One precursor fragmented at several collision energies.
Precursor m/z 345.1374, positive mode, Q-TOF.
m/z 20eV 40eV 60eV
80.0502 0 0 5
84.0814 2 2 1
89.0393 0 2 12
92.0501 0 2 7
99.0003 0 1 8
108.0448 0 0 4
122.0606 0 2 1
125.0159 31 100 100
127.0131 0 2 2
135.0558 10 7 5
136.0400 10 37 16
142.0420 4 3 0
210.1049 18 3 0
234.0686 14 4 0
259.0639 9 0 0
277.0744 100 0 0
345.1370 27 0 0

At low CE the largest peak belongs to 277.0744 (C14H14ClN2O2+); by high CE, 125.0159 (C7H6Cl+) is largest.
{"adduct": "[M+H]+", "fragments": "277.0744 C14H14ClN2O2+, 234.0686 C13H13ClNO+, 210.1049 C12H17ClN+, 136.0400 C7H6NO2+, 135.0558 C7H7N2O+, 125.0159 C7H6Cl+, 89.0393 C7H5+", "formula": "C19H21ClN2O2", "smiles": "c1c(C)[nH]cc(C(=O)N(Cc2ccccc2Cl)C2CCCC2)c1=O", "name": "N-[(2-chlorophenyl)methyl]-N-cyclopentyl-6-methyl-4-oxo-1,4-dihydropyridine-3-carboxamide"}
